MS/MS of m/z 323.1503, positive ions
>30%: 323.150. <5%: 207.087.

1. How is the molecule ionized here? [M+H]+
2. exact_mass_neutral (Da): 322.1430
3. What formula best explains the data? C18H18N4O2
4. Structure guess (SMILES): CN(C(=O)c1cc(=O)[nH]c2ncn(C)c12)C1Cc2ccccc2C1
5. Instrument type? Orbitrap ID-X
6. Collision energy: NCE 20
